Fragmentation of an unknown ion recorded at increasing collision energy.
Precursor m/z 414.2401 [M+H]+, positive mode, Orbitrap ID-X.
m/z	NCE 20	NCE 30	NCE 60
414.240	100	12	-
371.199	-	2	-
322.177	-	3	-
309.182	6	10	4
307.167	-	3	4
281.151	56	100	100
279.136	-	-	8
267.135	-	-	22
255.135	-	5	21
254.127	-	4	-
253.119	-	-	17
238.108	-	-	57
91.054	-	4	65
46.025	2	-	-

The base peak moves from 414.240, C24H28N7+, at the lowest energy to 281.151, C15H17N6+, at the highest.
1. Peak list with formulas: 281.151 C15H17N6+; 267.135 C14H15N6+; 255.135 C13H15N6+; 253.119 C13H13N6+; 238.108 C13H12N5+; 91.054 C7H7+
2. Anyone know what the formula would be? C24H27N7
3. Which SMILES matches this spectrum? Cc1ccc(Nc2nc(N3CCN(Cc4ccccc4)CC3)nc3c2cnn3C)cc1
